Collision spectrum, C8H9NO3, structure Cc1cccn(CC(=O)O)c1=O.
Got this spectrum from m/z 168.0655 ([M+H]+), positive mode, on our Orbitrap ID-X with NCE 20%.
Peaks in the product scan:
>30%: 168.0658	150.0552	122.0601. 5-30%: 140.0708	110.0602. <5%: 138.0184	94.0652.
